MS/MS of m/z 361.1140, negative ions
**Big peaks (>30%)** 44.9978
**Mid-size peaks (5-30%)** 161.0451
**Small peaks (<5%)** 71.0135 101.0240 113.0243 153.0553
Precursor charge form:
[M+HCOO]-
What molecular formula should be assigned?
C14H20O8
Main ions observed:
161.0451 C6H9O5-; 153.0553 C8H9O3-; 44.9978 CHO2-
What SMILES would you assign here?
COc1ccc(OC2OC(CO)C(O)C(O)C2O)cc1OC
Record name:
3,4-Dimethoxyphenyl beta-D-glucoside
Name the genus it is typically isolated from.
Picea
Instrument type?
Orbitrap ID-X
Which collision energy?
NCE 20%
